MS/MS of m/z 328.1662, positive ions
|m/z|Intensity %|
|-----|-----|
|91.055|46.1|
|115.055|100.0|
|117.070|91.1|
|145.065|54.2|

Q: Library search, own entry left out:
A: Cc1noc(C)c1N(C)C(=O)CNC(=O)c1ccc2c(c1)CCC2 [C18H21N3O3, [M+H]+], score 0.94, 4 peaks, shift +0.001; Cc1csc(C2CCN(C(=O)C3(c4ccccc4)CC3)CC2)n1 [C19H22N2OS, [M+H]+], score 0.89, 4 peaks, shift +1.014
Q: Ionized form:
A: [M+H]+
Q: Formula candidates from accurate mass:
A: C18H21N3O3 (+1.9 ppm), C9H26N7O2PS (-5.2 ppm), C12H26ClN3O5 (+8.6 ppm), C15H22F5NO (-9.9 ppm); 36 CHNOPSFCl formulas within 10 ppm
Q: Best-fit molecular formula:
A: C18H21N3O3
Q: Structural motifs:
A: amide; benzene ring; morpholine
Q: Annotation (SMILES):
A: Cc1noc(C2C(C)OCCN2C(=O)c2ccc3c(c2)CCC3)n1
Q: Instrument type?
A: Bruker timsTOF Pro 2
Q: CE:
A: 60 eV
Q: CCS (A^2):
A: 178.9
